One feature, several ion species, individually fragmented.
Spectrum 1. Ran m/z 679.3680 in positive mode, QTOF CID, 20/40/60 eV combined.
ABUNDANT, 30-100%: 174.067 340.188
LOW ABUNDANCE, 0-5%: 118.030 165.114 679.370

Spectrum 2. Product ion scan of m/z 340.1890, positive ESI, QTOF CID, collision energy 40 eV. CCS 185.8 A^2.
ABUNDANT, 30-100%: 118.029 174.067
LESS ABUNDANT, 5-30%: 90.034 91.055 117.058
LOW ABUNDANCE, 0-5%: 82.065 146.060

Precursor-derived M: 339.1804 from 679.3680 as [2M+H]+; 339.1817 from 340.1890 as [M+H]+.
Formula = C17H21N7O
Fragments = from the [2M+H]+ precursor, 340.188 C17H22N7O+; 174.067 C9H8N3O+
Name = 1-ethyl-5-[4-(4-methyl-4H-1,2,4-triazol-3-yl)piperidine-1-carbonyl]-1H-1,2,3-benzotriazole
Smiles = CCn1nnc2cc(C(=O)N3CCC(c4nncn4C)CC3)ccc21
